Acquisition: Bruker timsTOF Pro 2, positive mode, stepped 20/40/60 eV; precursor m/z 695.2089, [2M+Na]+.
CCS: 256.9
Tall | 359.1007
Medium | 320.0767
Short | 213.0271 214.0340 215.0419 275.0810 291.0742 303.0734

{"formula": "C19H16N2O4", "smiles": "C#CCOc1ccccc1CN(C)C(=O)c1ncoc1-c1ccco1"}
